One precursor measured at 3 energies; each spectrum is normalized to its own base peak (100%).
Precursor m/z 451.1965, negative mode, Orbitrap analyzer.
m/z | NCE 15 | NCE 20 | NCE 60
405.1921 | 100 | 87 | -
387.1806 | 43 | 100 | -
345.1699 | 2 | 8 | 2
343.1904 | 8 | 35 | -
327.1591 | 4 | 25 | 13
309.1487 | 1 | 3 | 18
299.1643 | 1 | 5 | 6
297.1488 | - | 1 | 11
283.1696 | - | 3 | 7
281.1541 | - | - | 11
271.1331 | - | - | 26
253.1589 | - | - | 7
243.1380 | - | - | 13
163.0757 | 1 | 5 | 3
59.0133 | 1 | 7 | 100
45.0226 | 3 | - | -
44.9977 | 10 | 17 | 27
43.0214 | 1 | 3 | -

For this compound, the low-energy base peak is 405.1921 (C22H29O7-) and the high-energy base peak is 59.0133 (C2H3O2-).
adduct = [M+HCOO]-
formula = C22H30O7
smiles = C=C1C(=O)C23C(O)C1CCC2C12COC3(O)C(O)C1C(C)(C)CCC2OC(C)=O
name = Lasiokaurin
reported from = Isodon longitubus, Isodon rugosus, Isodon rubescens, Isodon serra, among others
